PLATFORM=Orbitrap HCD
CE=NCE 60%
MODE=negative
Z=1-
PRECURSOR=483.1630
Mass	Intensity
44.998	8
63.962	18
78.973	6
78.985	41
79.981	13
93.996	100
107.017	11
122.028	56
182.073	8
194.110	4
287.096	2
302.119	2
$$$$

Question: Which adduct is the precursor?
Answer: [M+HCOO]-
Question: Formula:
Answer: C21H30N2O4S2
Question: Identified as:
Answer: Mibampator
Question: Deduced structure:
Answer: c1cc(C(C)CNS(=O)(=O)C(C)C)ccc1-c1ccc(CCNS(C)(=O)=O)cc1
